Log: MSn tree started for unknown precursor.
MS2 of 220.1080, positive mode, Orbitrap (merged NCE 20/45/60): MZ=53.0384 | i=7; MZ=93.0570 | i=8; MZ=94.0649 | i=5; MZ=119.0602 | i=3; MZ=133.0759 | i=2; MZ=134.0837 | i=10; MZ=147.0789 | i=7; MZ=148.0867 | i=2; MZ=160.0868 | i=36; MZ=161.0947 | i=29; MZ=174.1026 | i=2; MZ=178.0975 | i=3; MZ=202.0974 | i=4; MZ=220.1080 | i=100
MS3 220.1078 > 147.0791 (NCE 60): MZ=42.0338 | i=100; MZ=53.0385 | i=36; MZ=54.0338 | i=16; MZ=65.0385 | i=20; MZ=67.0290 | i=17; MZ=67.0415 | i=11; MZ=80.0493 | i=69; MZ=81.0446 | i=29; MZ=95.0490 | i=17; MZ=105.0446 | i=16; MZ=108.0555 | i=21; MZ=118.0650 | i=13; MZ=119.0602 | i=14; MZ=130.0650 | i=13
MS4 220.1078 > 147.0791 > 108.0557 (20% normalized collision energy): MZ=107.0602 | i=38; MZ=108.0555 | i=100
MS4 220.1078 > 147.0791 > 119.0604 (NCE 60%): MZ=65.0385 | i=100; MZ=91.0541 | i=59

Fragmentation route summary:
C11H14N3O2+ -(C3H5O2)-> C8H9N3+ -(C3H3)-> C5H6N3+
C11H14N3O2+ -(C3H5O2)-> C8H9N3+ -(CH2N)-> C7H7N2+
1. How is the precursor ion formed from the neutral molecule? [M+H]+
2. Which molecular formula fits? C11H13N3O2
3. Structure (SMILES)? Cc1nc2ccnn2c(C)c1CCC(=O)O
